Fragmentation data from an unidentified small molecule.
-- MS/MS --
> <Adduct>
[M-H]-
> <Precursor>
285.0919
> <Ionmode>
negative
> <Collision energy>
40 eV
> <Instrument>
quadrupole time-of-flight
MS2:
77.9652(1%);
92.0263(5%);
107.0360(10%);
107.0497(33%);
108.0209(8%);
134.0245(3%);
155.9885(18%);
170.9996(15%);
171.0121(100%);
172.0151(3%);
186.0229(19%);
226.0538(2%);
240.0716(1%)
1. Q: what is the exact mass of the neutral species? 286.0987
2. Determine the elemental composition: C12H18N2O4S
3. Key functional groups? amide, methoxy, sulfonamide, benzene ring
4. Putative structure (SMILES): COc1ccc(S(=O)(=O)NC(C(N)=O)C(C)C)cc1
